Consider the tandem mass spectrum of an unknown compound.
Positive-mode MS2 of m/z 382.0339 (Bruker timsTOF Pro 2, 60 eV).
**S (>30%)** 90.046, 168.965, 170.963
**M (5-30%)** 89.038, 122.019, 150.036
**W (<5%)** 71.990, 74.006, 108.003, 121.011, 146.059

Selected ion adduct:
[M+H]+
Candidate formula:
C14H16BrN5OS
Elucidated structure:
CN(Cc1ccccc1Br)C(=O)CSc1nnnn1C1CC1
